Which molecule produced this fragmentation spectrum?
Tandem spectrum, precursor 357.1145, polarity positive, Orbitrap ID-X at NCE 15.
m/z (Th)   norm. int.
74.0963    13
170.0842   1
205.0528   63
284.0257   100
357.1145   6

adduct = [M+H]+
formula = C15H21ClN4O2S
smiles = CCN(CC)S(=O)(=O)NC(c1ccc(Cl)cc1)c1nccn1C
